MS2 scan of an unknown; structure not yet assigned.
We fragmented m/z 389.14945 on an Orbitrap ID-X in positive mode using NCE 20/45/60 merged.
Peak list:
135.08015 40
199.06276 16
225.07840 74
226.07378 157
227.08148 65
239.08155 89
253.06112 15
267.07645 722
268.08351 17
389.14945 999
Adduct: [M+H]+
Neutral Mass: 388.1423
Formula: C23H20N2O4
Rdbe: 15
Groups: amide; phenol; benzene ring
Smiles: CCc1ccc(OCC(=O)Nc2ccc(-c3nc4ccccc4o3)c(O)c2)cc1
